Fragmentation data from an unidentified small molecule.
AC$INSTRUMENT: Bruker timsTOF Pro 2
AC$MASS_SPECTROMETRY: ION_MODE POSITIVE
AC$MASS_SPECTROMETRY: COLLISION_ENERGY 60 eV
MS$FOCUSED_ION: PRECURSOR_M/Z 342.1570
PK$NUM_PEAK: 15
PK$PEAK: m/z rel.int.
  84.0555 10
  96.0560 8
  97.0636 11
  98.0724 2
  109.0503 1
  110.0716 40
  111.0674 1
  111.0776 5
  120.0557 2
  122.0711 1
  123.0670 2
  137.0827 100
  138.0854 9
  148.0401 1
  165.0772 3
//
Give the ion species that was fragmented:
[M+H]+
Molecular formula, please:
C17H19N5O3
Structure, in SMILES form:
CCOc1cc(C#N)ccc1OCC(=O)N1CCn2c(C)nnc2C1
